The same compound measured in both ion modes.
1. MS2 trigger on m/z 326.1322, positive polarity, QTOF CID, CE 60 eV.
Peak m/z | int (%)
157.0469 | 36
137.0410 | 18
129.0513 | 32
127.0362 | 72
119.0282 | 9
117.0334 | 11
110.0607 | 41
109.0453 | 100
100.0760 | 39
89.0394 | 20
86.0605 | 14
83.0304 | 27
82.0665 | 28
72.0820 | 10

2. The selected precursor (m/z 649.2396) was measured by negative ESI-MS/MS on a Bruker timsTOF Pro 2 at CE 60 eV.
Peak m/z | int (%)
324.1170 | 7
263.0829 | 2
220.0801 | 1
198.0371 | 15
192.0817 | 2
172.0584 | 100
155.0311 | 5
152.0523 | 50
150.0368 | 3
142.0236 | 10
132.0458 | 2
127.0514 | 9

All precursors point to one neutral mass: 325.1249 from 326.1322 as [M+H]+; 325.1234 from 649.2396 as [2M-H]-.
{"formula": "C15H17F2N3O3", "fragments": "from the [M+H]+ precursor, 157.0469 C8H7F2O+, 129.0513 C7H7F2+, 127.0362 C7H5F2+, 109.0453 C7H6F+, 82.0665 C5H8N+", "smiles": "CCc1onc(C)c1NC(=O)NCCc1c(F)cc(O)cc1F"}
